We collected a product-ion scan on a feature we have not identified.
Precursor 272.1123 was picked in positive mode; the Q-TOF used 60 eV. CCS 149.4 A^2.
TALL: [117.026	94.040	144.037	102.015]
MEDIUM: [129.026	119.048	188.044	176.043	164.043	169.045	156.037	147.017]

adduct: [M+H]+
neutral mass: 271.1045
precursor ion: C11H13F3N5+
fragments: 188.044 C7H5F3N3+; 144.037 C5H4F2N3+; 129.026 C5H3F2N2+; 119.048 C6H5N3+; 94.040 C4H4N3+
formula: C11H12F3N5
rdbe: 7
groups: pyrazole, pyrimidine, trifluoromethyl
name: N-[1-(1H-pyrazol-1-yl)propan-2-yl]-4-(trifluoromethyl)pyrimidin-2-amine
smiles: CC(Cn1cccn1)Nc1nccc(C(F)(F)F)n1
